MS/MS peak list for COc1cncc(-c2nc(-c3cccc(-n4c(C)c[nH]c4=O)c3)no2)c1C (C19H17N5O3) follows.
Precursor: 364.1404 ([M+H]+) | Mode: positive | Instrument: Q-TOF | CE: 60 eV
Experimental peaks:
(78.035 5) (79.042 24) (92.050 67) (94.066 2) (106.030 36) (107.037 100) (121.041 3) (121.053 6) (122.061 30) (145.076 2) (150.056 5) (161.036 2) (170.072 3) (252.077 4) (253.085 7)
Collision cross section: 198.5
